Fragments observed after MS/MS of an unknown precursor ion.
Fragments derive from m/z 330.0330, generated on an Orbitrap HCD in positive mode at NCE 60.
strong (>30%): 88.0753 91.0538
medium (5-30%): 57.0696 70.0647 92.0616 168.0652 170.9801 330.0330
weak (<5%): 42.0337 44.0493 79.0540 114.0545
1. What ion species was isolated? [M+H]+
2. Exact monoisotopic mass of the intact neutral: 329.0263
3. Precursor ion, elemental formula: C13H17BrNO4+
4. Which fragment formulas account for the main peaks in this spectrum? 168.0652 C8H10NO3+; 91.0538 C7H7+; 88.0753 C4H10NO+
5. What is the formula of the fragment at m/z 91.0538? C7H7+
6. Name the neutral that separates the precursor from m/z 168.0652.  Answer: C5H7BrO
7. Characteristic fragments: 57.0696 = butyl cation
8. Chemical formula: C13H16BrNO4
9. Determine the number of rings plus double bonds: 6
10. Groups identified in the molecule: lactone; amide; morpholine
11. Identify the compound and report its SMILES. O=C1OC2C(Br)C3CC2C1C3C(=O)N1CCOCC1
12. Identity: 2-bromo-9-(4-morpholinylcarbonyl)-4-oxatricyclo[4.2.1.0~3,7~]nonan-5-one
